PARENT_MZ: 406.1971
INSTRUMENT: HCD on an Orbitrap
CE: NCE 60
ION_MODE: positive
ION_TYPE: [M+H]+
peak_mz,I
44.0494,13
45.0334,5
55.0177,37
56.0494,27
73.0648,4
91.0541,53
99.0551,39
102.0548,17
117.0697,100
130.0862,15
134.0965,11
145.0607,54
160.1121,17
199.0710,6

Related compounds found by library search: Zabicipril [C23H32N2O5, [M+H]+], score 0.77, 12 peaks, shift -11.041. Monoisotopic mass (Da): 405.1900. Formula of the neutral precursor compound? C20H27N3O6. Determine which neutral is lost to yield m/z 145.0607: C15H19NO3. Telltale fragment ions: 91.0541 = benzyl/tropylium. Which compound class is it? Organic acids and derivatives > Carboxylic acids and derivatives > Amino acids, peptides, and analogues. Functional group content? carboxylic acid, ester, amide, imide, secondary amine, urea, benzene ring. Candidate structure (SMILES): CCOC(=O)C(CCc1ccccc1)NC(C)C(=O)N1C(=O)N(C)CC1C(=O)O. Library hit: imidapril.
